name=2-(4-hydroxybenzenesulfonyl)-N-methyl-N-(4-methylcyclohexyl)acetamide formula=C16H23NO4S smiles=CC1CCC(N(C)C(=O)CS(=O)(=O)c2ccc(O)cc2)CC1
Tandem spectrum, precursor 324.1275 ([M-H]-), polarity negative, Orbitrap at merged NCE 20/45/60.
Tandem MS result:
79.957 47
92.026 217
95.013 36
108.021 737
155.988 286
324.127 999
